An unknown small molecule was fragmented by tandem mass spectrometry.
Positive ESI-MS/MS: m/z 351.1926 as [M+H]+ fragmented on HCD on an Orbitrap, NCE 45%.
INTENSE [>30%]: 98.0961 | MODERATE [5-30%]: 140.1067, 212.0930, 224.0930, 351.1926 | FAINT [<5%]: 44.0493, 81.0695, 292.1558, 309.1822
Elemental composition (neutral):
C19H22N6O
Propose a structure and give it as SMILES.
CC(=O)N1CCC(CNc2ncnc3c2ncn3-c2ccccc2)CC1
Best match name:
1-(4-{[(9-phenyl-9H-purin-6-yl)amino]methyl}piperidin-1-yl)ethan-1-one
